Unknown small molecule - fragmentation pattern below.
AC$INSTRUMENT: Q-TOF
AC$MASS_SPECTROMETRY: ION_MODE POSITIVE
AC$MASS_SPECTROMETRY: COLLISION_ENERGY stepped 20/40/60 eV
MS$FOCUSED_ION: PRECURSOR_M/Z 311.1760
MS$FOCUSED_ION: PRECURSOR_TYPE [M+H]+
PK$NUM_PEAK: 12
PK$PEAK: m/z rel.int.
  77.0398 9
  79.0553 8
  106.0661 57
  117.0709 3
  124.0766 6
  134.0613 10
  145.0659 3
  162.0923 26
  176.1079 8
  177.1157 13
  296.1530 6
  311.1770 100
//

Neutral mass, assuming [M+H]+: 311.1760 - 1.0073 = 310.1687 Da.
We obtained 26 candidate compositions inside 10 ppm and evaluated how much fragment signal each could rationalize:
C16H23FN2O3 -1.8 ppm, 100%
C19H22N2O2 +1.9 ppm, 100%
C12H19FN8O +6.9 ppm, 100%
Rather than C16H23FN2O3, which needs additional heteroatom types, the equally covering C19H22N2O2 is selected (+1.9 ppm, RDBE 10).
Sub-formulas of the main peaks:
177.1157 C11H15NO+, loss of C8H8NO
162.0923 C10H12NO+, loss of C9H11NO
134.0613 C8H8NO+, loss of C11H15NO
106.0661 C7H8N+, loss of C12H15NO2
77.0398 C6H5+, loss of C13H18N2O2; phenyl
It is 1-(4-ethylpyridine-2-carbonyl)-8-methoxy-5-methyl-1,2,3,4-tetrahydroquinoline, C19H22N2O2; SMILES string CCc1ccnc(C(=O)N2CCCc3c(C)ccc(OC)c32)c1.
